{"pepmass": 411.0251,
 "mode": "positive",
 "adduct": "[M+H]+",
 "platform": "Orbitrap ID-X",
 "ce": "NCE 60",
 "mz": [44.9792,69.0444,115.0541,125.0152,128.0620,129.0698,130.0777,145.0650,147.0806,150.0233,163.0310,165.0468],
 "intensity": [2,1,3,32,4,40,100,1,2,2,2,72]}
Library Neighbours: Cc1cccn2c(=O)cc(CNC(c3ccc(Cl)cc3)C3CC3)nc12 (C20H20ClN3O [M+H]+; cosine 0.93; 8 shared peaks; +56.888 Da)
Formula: C19H17Cl3N2S
Fragments: 165.0468 C10H10Cl+; 130.0777 C10H10+; 129.0698 C10H9+; 128.0620 C10H8+; 125.0152 C7H6Cl+
Diagnostic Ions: 125.0152 = chlorobenzyl
Rdbe: 11
Smiles: Clc1ccc(CCC(Cn2ccnc2)Sc2c(Cl)cccc2Cl)cc1
Name: Butoconazole
